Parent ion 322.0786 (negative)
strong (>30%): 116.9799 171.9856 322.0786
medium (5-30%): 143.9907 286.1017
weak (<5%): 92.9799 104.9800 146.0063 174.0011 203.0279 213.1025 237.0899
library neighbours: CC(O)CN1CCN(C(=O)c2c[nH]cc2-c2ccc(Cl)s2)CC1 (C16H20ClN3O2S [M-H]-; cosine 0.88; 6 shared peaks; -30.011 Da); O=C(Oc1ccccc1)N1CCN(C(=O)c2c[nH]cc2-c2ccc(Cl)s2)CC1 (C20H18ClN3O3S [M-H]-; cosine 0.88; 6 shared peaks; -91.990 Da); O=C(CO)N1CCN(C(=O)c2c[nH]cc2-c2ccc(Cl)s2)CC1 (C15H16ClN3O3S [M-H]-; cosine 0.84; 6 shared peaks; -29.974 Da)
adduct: [M-H]-
candidate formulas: C15H18ClN3OS (-0.1 ppm), C14H18N3O2PS (+0.4 ppm), C8H17F4N5S2 (-0.8 ppm), C11H16F2N3O4P (+3.8 ppm); 31 CHNOPSFCl formulas within 5 ppm
formula: C15H18ClN3OS
precursor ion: C15H17ClN3OS-
fragments: 286.1017 C15H16N3OS-; 171.9856 C9H2NOS-; 143.9907 C8H2NS-
neutral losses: ClH (hydrogen chloride) to 286.1017
groups: amide, secondary amine, piperidine, thiophene, aryl chloride
smiles: CNC1CCCN(C(=O)c2c[nH]cc2-c2ccc(Cl)s2)C1
instrument: Orbitrap ID-X
collision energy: merged NCE 20/45/60
